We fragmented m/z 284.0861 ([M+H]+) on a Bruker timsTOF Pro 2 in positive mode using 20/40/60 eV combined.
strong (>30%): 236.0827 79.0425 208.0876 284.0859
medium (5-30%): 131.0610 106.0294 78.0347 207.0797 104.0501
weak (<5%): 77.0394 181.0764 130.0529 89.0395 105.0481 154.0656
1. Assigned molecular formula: C15H13N3OS
2. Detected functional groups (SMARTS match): thioether, benzene ring, pyridine
3. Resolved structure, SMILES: CSCc1cccc(-c2noc(-c3ccncc3)n2)c1
